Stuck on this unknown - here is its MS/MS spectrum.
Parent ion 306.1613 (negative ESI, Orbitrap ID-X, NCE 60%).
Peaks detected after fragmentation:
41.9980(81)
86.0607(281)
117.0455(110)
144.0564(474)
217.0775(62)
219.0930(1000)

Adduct [M-H]- -> M = 306.1613 + 1.0073 = 307.1686 Da
There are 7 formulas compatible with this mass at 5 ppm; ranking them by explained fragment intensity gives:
C19H21N3O +0.4 ppm, 100%
C11H25N5O3S +2.5 ppm, 95%
C9H19F2N9O +1.7 ppm, 71%
C11H22F5N3O +0.9 ppm, 67%
C16H22FN3O2 -3.3 ppm, 47%
Best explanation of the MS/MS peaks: C19H21N3O (+0.4 ppm, RDBE 11).
Peak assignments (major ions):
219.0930 C15H11N2-, loss of C4H9NO
217.0775 C15H9N2-, loss of C4H11NO
144.0564 C8H6N3-, loss of C11H14O
117.0455 C7H5N2-, loss of C12H15NO
86.0607 C4H8NO-, loss of C15H12N2
41.9980 CNO-, loss of C18H20N2; cyanate
Pretty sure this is CC(C)C(=O)NC(Cc1ccccc1)c1nc2ccccc2[nH]1 - formula checks out as C19H21N3O.
